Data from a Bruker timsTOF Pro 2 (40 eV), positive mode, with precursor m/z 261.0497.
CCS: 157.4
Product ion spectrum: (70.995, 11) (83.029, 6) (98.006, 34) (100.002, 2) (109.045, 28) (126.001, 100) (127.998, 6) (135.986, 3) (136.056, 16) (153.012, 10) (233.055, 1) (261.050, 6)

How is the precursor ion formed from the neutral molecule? [M+H]+. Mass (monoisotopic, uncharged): 260.0420. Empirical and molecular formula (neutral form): C13H9FN2OS. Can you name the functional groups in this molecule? benzene ring; thiophene; pyrimidine; aryl fluoride. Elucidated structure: Cc1cc(Oc2ncnc3ccsc23)ccc1F.
